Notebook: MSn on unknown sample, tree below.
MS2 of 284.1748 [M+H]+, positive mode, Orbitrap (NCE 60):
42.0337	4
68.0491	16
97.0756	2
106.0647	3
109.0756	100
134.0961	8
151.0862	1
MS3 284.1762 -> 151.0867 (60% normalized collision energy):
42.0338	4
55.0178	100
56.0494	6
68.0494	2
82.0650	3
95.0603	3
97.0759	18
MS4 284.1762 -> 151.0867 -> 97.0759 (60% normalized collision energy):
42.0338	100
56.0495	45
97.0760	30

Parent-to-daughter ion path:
C17H22N3O+ -(C9H11N)-> C8H11N2O+ -(C3H2O)-> C5H9N2+
Formula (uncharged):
C17H21N3O
Give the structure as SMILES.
Cc1n[nH]c(C)c1CCC(=O)N1CC(C)c2ccccc21
